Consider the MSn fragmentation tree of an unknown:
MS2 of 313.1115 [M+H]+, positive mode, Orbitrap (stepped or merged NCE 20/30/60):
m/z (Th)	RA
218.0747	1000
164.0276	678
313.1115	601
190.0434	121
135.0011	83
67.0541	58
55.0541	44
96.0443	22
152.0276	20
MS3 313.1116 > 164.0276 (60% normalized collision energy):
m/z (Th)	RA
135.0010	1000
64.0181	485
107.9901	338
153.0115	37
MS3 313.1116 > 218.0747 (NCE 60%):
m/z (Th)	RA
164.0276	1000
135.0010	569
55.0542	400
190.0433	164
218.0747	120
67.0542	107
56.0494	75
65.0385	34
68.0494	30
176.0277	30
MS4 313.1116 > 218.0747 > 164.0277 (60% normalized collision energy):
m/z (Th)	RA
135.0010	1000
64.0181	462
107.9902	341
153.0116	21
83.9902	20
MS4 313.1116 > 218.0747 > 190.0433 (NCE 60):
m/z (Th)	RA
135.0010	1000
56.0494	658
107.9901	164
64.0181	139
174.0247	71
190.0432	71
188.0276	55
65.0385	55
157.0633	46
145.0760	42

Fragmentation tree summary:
C16H17N4OS+ -(C9H11NO)-> C7H6N3S+
C16H17N4OS+ -(C5H5NO)-> C11H12N3S+ -(C4H6)-> C7H6N3S+
C16H17N4OS+ -(C5H5NO)-> C11H12N3S+ -(C2H4)-> C9H8N3S+
So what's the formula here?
C16H16N4OS
Molecular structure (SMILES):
c1ccc(OCC2CCN(c3ncnc4sccc34)C2)nc1
